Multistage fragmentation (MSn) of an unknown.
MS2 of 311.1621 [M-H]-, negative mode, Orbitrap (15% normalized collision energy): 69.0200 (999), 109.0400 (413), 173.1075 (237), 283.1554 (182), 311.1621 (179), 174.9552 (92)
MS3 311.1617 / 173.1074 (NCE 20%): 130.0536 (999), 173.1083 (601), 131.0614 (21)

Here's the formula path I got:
C16H19N6O-, minus C5H6N4O gives C11H13N2-
formula	C16H20N6O
smiles	CC(C)n1ccc2c(NC(=O)CCCn3cnnn3)cccc21
